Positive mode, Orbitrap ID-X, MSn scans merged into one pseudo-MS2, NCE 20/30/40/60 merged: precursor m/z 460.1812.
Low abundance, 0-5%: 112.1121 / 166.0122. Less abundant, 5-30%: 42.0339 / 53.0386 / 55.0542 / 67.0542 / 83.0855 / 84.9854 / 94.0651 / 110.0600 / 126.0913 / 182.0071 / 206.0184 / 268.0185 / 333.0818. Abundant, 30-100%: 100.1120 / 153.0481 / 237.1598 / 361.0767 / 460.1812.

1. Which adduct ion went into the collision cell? [M+H]+
2. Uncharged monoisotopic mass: 459.1740
3. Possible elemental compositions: C22H26FN5O3S (-0.3 ppm), C11H26ClF4N9O4 (+1.5 ppm), C15H32ClFN7O2PS (-2.0 ppm); 103 CHNOPSFCl formulas within 5 ppm
4. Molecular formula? C22H26FN5O3S
5. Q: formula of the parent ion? C22H27FN5O3S+
6. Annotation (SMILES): CC1CCN(C(=O)C2CCCN(C(=O)c3nnc(C(=O)Nc4ccc(F)cc4)s3)C2)CC1
7. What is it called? N-(4-fluorophenyl)-5-[3-(4-methylpiperidine-1-carbonyl)piperidine-1-carbonyl]-1,3,4-thiadiazole-2-carboxamide
